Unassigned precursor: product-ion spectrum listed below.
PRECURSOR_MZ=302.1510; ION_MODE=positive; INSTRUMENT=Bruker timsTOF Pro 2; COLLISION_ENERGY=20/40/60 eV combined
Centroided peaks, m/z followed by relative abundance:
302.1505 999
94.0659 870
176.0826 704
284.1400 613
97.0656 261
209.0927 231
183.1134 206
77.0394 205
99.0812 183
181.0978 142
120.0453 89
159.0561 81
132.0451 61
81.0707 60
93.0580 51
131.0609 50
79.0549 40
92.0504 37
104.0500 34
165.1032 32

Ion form [M+H]+; neutral M computed as 302.1510 - 1.0073 = 301.1437.
Against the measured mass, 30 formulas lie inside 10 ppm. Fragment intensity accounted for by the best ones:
C16H19N3O3 +3.6 ppm, 100%
C10H20N7O2P +7.0 ppm, 98%
C9H16FN9O2 +8.7 ppm, 98%
Most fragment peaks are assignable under C16H19N3O3, so it is kept (+3.6 ppm, RDBE 9).
Fragment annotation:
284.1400 C16H18N3O2+, loss of water (H2O)
209.0927 C10H13N2O3+, loss of C6H7N
183.1134 C9H15N2O2+, loss of C7H5NO
181.0978 C9H13N2O2+, loss of C7H7NO
176.0826 C9H10N3O+, loss of C7H10O2
99.0812 C6H11O+, loss of C10H9N3O2
97.0656 C6H9O+, loss of C10H11N3O2
94.0659 C6H8N+, loss of C10H12N2O3
77.0394 C6H5+, loss of C10H15N3O3; phenyl
Cleavage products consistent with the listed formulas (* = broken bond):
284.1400 *CCC(c1nc(CC(=O)Nc2ccccc2)no1)C(C)C*
209.0927 *C(=O)Cc1noc(C2CCOCC2C)n1
183.1134 *Cc1noc(C2CCOCC2C)n1
181.0978 *Cc1noc(C2CCOCC2C)n1
The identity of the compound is CC1COCCC1c1nc(CC(=O)Nc2ccccc2)no1, formula C16H19N3O3.
